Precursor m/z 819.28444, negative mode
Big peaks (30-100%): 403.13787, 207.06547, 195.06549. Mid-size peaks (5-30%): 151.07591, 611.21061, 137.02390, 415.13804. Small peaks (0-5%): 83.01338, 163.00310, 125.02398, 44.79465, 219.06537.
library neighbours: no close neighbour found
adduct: [M-H]-
neutral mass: 820.2942
formula: C43H48O16
fragments: 611.21061 C32H35O12-; 403.13787 C21H23O8-; 207.06547 C11H11O4-; 195.06549 C10H11O4-; 151.07591 C9H11O2-
class: Benzenoids > Benzene and substituted derivatives > Diphenylmethanes
name: Dryocrassin ABBA
smiles: CCCC(=O)c1c(O)c(CC2=C(O)C(C)(C)C(=O)C(C(C)=O)=C2O)c(O)c(Cc2c(O)c(CC3=C(O)C(C)(C)C(=O)C(C(C)=O)=C3O)c(O)c(C(=O)CCC)c2O)c1O
instrument: Orbitrap ID-X
collision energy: stepped or merged NCE 15/20/60
